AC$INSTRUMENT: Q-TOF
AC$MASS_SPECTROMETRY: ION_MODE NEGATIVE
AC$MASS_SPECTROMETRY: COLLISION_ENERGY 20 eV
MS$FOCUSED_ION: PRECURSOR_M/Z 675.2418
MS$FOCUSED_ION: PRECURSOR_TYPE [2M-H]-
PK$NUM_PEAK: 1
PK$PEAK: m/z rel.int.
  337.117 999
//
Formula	C17H17F3N2O2
Fragments	337.117 C17H16F3N2O2-
